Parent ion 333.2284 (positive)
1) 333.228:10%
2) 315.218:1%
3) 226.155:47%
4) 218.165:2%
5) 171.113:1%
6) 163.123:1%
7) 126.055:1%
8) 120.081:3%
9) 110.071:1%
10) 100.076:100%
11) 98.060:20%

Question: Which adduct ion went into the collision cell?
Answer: [M+H]+
Question: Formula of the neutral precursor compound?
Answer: C18H28N4O2
Question: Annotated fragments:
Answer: 226.155 C11H20N3O2+; 120.081 C8H10N+; 100.076 C5H10NO+; 98.060 C5H8NO+
Question: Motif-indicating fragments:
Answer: 100.076 = methylene-morpholinium
Question: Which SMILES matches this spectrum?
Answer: Cc1cccc(CCN2CCN(C(=O)CN3CCOCC3)CC2)n1
Question: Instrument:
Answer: Orbitrap ID-X
Question: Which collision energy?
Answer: NCE 30
